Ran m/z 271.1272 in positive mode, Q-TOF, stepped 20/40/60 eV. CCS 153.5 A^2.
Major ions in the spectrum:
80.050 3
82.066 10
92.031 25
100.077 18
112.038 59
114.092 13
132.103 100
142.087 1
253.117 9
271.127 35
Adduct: [M+H]+
Formula: C10H17F3N2O3
Groups: amide, alcohol, methoxy, secondary amine, pyrrolidine, trifluoromethyl
Smiles: COC1CC(CO)N(C(=O)CNCC(F)(F)F)C1
